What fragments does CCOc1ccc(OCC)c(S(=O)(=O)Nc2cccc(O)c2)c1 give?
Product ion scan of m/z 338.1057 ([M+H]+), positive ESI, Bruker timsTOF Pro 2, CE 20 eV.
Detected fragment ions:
# m/z	Relative intensity
108.0448	17
109.0523	49
119.0492	3
124.0395	19
137.0599	39
156.9957	20
165.0906	24
166.0993	100
172.0069	84
185.0273	80
187.0211	5
211.0415	2
229.0535	10
338.1059	9
